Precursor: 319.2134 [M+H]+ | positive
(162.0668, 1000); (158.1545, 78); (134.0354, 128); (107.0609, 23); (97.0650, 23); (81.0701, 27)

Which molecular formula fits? C17H26N4O2. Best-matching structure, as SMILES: CCCN(CC1CCCCO1)C(=O)Nc1cnc(C2CC2)nc1. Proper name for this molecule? 1-(2-cyclopropylpyrimidin-5-yl)-3-[(oxan-2-yl)methyl]-3-propylurea. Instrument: Bruker timsTOF Pro 2. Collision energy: 40 eV. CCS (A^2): 184.2.
